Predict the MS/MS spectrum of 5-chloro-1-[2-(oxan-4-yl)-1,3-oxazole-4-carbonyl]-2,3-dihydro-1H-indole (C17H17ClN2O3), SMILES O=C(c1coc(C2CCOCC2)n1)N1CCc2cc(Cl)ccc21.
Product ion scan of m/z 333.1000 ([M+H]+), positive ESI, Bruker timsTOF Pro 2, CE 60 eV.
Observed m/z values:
+++ (>30%): [77.039 79.054 94.065 106.065 122.061 150.056]
++ (5-30%): [67.054 80.050]
Ion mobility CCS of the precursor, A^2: 180.4
